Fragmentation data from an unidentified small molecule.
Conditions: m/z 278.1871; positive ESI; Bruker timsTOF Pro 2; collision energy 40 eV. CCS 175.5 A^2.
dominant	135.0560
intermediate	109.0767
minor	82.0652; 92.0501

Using [M+H]+, the arithmetic 278.1871 - 1.0073 gives 277.1798 Da for M.
formula_candidates=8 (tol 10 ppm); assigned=C15H23N3O2; error=+2.9 ppm; rdbe=6
The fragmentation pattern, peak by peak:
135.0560 C7H7N2O+, loss of C8H17NO
109.0767 C6H9N2+, loss of C9H15NO2
Suggested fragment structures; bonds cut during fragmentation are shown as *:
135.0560 *C(=O)Nc1cncc(C)c1
109.0767 *Nc1cncc(C)c1
We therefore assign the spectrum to C(C)(C)C1OCCC1CNC(=O)Nc1cncc(C)c1, a compound of formula C15H23N3O2.
